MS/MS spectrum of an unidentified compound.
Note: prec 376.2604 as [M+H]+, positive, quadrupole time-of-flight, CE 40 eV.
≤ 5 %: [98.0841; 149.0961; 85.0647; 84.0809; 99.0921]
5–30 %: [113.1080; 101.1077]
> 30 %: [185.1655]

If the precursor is [M+H]+, then M = 376.2604 - 1.0073 = 375.2531 Da.
Formula: C21H33N3O3, +2.5 ppm, RDBE 7 (one of 21 candidates at 10 ppm).
Main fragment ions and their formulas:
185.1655 C10H21N2O+, loss of C11H13NO2
113.1080 C6H13N2+, loss of C15H21NO3
101.1077 C5H13N2+, loss of C16H21NO3
98.0841 C5H10N2+, loss of C16H24NO3
Here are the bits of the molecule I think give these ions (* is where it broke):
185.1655 *N1CCN(C2CCOCC2)CC1C
101.1077 *N1CCN(*)C(C)C1
98.0841 *N1CCN(*)C(C)C1
Answer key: (2S)-N-[2-(4-hydroxy-3,5-dimethylphenyl)ethyl]-2-methyl-4-(oxan-4-yl)piperazine-1-carboxamide (C21H33N3O3); SMILES Cc1cc(CCNC(=O)N2CCN(C3CCOCC3)CC2C)cc(C)c1O
